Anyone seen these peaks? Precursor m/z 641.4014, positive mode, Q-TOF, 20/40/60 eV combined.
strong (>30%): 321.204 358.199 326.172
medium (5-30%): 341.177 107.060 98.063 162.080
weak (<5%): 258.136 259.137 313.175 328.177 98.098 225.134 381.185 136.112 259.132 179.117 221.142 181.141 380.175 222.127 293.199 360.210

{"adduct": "[2M+H]+", "formula": "C15H24N6O2", "smiles": "CCN1CCCC(N2CC(NC(=O)Cc3cnnn3C)C2)C1=O"}
